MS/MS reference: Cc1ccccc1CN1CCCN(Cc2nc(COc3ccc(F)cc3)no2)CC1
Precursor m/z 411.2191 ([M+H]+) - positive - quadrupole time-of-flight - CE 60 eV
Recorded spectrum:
105.070 / 100
79.055 / 9
77.039 / 8
103.055 / 7
